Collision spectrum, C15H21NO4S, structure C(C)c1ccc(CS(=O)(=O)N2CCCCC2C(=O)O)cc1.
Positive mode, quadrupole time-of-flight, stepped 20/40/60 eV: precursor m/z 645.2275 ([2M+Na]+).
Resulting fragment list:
| m/z | rel. int. |
|---|---|
| 106.0631 | 10 |
| 119.0868 | 12 |
| 154.0301 | 9 |
| 159.0797 | 2 |
| 270.1469 | 9 |
| 334.1087 | 100 |
Collision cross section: 251.2
